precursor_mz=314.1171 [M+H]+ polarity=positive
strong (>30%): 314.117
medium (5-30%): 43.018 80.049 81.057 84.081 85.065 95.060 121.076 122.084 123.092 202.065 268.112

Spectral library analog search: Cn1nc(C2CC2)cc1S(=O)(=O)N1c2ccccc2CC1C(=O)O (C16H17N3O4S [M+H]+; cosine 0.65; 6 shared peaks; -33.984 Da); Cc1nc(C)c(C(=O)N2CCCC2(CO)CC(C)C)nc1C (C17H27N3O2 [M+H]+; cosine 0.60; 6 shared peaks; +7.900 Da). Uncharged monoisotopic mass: 313.1096. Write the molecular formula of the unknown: C13H19N3O4S. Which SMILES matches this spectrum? c1(S(=O)(=O)N2CCCC2(C)C(=O)O)cc(C2CC2)nn1C. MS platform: Orbitrap ID-X, MSn scans merged into one pseudo-MS2. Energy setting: merged NCE 15/20/40/60.
